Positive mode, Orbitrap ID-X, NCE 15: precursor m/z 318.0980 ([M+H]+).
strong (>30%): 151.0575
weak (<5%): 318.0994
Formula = C17H19NOS2
Smiles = CSc1ccccc1NC(=O)C1(c2cccs2)CCCC1
